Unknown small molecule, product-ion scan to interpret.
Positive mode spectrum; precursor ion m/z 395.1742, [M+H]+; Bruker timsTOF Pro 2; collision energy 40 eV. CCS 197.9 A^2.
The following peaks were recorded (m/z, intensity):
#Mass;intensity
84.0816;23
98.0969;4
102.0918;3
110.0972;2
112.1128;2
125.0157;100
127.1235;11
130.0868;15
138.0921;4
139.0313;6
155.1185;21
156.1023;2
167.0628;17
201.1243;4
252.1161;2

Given [M+H]+, one obtains M = 395.1742 - 1.0073 = 394.1669 Da.
Taking C20H27ClN2O4 from the 110 candidates at 10 ppm (+2.5 ppm error, RDBE 8).
Peak-by-peak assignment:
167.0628 C10H12Cl+, loss of C10H16N2O4
155.1185 C8H15N2O+, loss of C12H13ClO3
138.0921 C8H12NO+, loss of C12H16ClNO3
130.0868 C6H12NO2+, loss of C14H16ClNO2
127.1235 C7H15N2+, loss of C13H13ClO4
125.0157 C7H6Cl+, loss of C13H22N2O4; chlorobenzyl
84.0816 C5H10N+, loss of C15H18ClNO4
Best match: 2-{3-[2-(3-chlorophenyl)-3-methylbutanamido]-2-oxopyrrolidin-1-yl}-3-methylbutanoic acid (C20H27ClN2O4), SMILES C1CN(C(C(=O)O)C(C)C)C(=O)C1NC(=O)C(c1cccc(Cl)c1)C(C)C
